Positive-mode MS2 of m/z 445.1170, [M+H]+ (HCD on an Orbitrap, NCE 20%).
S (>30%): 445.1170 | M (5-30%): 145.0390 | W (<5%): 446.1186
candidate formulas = C15H27Cl2FN6S2 (-0.6 ppm), C23H17ClN6O2 (-1.0 ppm), C17H27Cl2F5OS (+3.9 ppm), C16H27F2N2O4PS2 (-4.7 ppm), C21H22ClN4O3P (-4.7 ppm); 161 CHNOPSFCl formulas within 5 ppm
formula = C23H17ClN6O2
precursor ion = C23H18ClN6O2+
fragments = 145.0390 C8H5N2O+
smiles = O=C(c1ccc2nc[nH]c2c1)N1CCc2c(nc3cc(-c4ccccc4Cl)[nH]n3c2=O)C1
